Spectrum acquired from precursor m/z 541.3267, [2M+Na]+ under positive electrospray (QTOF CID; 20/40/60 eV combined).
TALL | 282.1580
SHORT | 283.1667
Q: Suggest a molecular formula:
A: C15H21N3O
Q: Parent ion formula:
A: C30H42N6NaO2+
Q: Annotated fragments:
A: 282.1580 C15H21N3NaO+
